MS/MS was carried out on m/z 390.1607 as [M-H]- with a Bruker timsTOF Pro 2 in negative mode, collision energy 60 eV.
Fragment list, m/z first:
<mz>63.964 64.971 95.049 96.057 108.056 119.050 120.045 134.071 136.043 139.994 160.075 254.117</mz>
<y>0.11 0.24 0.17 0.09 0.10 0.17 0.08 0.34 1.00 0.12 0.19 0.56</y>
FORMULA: C18H25N5O3S
SMILES: Cc1nc2n(n1)CC(NC(=O)c1cccc(S(=O)(=O)N(C)C(C)C)c1)CC2
NAME: 3-[methyl(propan-2-yl)sulfamoyl]-N-{2-methyl-5H,6H,7H,8H-[1,2,4]triazolo[1,5-a]pyridin-6-yl}benzamide
